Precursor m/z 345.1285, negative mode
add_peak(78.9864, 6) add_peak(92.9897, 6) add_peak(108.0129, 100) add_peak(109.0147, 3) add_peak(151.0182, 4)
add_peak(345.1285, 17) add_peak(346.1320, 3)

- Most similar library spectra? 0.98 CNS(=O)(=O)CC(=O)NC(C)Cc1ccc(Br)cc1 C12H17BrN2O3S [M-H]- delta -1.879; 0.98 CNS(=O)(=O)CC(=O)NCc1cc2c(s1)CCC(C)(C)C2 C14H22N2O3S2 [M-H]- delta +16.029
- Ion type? [M-H]-
- Predicted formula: C18H22N2O3S
- Identify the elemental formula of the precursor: C18H21N2O3S-
- Give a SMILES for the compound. CNS(=O)(=O)CC(=O)NC(C)Cc1ccc(-c2ccccc2)cc1
- Which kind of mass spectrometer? Bruker timsTOF Pro 2
- Which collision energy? 20 eV
- CCS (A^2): 188.1
